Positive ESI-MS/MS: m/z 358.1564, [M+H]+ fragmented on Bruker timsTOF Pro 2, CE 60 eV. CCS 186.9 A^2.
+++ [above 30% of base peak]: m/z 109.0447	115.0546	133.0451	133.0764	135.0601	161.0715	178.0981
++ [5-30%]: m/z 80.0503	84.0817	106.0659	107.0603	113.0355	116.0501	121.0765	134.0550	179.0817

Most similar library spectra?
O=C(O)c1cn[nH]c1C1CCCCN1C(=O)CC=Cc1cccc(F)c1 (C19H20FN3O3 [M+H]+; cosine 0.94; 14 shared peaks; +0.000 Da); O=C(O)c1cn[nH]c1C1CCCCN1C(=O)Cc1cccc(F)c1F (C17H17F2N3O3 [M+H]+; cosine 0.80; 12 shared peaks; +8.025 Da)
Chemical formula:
C19H20FN3O3
Any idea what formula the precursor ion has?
C19H21FN3O3+
Which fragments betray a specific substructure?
109.0447 = fluorobenzyl, 84.0817 = tetrahydropyridinium (piperidine type)
What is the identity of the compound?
5-{1-[4-(4-fluorophenyl)but-3-enoyl]piperidin-2-yl}-1H-pyrazole-4-carboxylic acid
Output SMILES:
C1CCCN(C(=O)CC=Cc2ccc(F)cc2)C1c1[nH]ncc1C(=O)O
